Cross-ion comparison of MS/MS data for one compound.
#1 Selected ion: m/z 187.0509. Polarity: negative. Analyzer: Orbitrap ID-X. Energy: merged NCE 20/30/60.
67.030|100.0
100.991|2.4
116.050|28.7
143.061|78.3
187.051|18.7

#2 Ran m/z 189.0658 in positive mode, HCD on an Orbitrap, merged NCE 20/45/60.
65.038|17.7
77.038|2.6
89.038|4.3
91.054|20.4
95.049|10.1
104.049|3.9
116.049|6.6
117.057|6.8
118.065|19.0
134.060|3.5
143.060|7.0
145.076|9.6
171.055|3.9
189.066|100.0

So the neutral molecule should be 188.0582 from 187.0509 as [M-H]-, 188.0585 from 189.0658 as [M+H]+.
1. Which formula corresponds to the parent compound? C10H8N2O2
2. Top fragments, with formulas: from the [M-H]- precursor, 143.061 C9H7N2-, 67.030 C3H3N2-
3. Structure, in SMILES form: O=C(O)c1cccc(-n2cccn2)c1
4. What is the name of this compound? 3-(1H-pyrazol-1-yl)benzoic acid
